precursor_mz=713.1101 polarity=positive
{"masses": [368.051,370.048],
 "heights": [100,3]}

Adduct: [2M+Na]+
Formula: C16H15N3O2S2
Instrument: Bruker timsTOF Pro 2
Collision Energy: 20 eV
Ccs: 261.1
